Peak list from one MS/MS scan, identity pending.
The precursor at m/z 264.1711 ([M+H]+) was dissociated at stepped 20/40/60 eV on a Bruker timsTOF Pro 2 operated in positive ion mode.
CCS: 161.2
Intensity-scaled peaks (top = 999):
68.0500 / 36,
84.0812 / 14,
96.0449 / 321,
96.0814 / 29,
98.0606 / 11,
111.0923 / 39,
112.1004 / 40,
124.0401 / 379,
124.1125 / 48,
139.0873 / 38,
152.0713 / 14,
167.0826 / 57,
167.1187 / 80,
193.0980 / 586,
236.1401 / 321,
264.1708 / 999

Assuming [M+H]+, subtracting the adduct gives 264.1711 - 1.0073 = 263.1638 Da for the neutral.
Against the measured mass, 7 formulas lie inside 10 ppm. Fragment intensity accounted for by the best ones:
C7H21N9S -0.9 ppm, 56%
C14H21N3O2 +1.7 ppm, 100%
C9H22ClN7 +4.9 ppm, 56%
Note: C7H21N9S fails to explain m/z 124.0401, but C14H21N3O2 accounts for it as C6H6NO2+.
Highest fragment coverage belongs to C14H21N3O2, which deviates by +1.7 ppm and has RDBE 6.
Interpreting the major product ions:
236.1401 C12H18N3O2+, loss of ethylene (C2H4)
193.0980 C10H13N2O2+, loss of pyrrolidine (C4H9N)
167.1187 C9H15N2O+, loss of C5H7NO
167.0826 C8H11N2O2+, loss of C6H11N
124.1125 C8H14N+, loss of C6H8N2O2
124.0401 C6H6NO2+, loss of C8H16N2
112.1004 C6H12N2+, loss of C8H10NO2
111.0923 C6H11N2+, loss of C8H11NO2
96.0449 C5H6NO+, loss of C9H16N2O
Fragment-to-structure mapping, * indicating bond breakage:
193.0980 *C1CCN(C(=O)c2oc(C)nc2C)C1
167.1187 *C(=O)N1CCC(N2CCCC2)C1
124.1125 *CCC(C*)N1CCCC1
124.0401 *C(=O)c1oc(C)nc1C
Formula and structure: C14H21N3O2; Cc1nc(C)c(C(=O)N2CCC(N3CCCC3)C2)o1
